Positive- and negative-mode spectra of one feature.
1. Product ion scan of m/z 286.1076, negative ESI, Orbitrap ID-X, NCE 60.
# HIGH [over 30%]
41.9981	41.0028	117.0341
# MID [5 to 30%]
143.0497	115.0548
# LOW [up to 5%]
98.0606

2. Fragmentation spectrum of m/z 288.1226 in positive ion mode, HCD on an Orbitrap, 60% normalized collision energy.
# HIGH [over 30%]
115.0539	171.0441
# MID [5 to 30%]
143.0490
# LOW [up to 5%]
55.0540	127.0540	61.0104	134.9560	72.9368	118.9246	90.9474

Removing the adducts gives 287.1149 from 286.1076 as [M-H]-; 287.1153 from 288.1226 as [M+H]+.
formula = C16H17NO4
fragments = from the [M+H]+ precursor, 171.0441 C11H7O2+, 143.0490 C10H7O+, 115.0539 C9H7+, 55.0540 C4H7+
smiles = O=C(O)CCCCNC(=O)c1occc1-c1ccccc1
